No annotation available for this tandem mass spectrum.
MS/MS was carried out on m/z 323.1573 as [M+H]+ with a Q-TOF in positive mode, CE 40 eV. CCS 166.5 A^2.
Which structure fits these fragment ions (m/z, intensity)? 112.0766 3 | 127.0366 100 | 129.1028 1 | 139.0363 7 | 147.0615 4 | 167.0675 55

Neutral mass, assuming [M+H]+: 323.1573 - 1.0073 = 322.1500 Da.
formula_candidates=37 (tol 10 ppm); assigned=C17H20F2N2O2; error=+2.3 ppm; rdbe=8
Breaking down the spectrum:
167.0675 C10H9F2+, loss of C7H12N2O2
139.0363 C8H5F2+, loss of C9H16N2O2
127.0366 C7H5F2+, loss of C10H16N2O2
112.0766 C6H10NO+, loss of C11H11F2NO
The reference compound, CC1CN(C(=O)C2(c3c(F)cccc3F)CCC2)CC1C(N)=O, has the formula C17H20F2N2O2.
